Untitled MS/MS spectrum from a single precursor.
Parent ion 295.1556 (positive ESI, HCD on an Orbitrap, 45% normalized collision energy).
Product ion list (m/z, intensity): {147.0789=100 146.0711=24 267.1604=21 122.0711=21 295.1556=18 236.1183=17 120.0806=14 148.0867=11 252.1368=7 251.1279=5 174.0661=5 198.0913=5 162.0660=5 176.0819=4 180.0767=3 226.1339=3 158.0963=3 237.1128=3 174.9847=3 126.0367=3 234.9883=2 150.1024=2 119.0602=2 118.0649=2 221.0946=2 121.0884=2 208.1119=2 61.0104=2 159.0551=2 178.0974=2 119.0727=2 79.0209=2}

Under [M+H]+, neutral M equals 295.1556 - 1.0073 = 294.1483 Da.
For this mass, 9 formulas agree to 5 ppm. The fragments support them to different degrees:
C9H20ClFN8 -0.1 ppm, 44%
C17H18N4O +0.9 ppm, 93%
C14H19FN4O2 -3.0 ppm, 73%
C9H22N6O3S +3.1 ppm, 15%
Fragment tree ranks C17H18N4O first (+0.9 ppm, RDBE 11).
Identify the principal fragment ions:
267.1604 C16H19N4+, loss of carbon monoxide (CO)
148.0867 C8H10N3+, loss of C9H9NO
147.0789 C8H9N3+, loss of C9H10NO
146.0711 C8H8N3+, loss of C9H11NO
120.0806 C8H10N+, loss of C9H9N3O
The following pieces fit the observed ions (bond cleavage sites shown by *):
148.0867 *c1cc(C)nc2n[nH]c(C)c12
147.0789 *c1cc(C)nc2n[nH]c(C)c12
146.0711 *c1cc(C)nc2n[nH]c(C)c12
120.0806 *N(C)c1cccc(C)c1
Annotation: Cc1cccc(N(C)C(=O)c2cc(C)nc3n[nH]c(C)c23)c1, C17H18N4O
